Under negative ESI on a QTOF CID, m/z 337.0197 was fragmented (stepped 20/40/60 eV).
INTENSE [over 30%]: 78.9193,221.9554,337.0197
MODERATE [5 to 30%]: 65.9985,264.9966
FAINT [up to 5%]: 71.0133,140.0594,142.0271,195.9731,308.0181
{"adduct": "[M-H]-", "neutral_mass": "338.0266", "formula": "C14H15BrN2O3", "diagnostic_ions": "78.9193 = bromide", "groups": "carboxylic acid; tertiary amine; benzene ring; aryl bromide", "smiles": "CN(CCC(=O)O)Cc1ncc(-c2ccccc2Br)o1", "name": "3-({[5-(2-bromophenyl)-1,3-oxazol-2-yl]methyl}(methyl)amino)propanoic acid"}
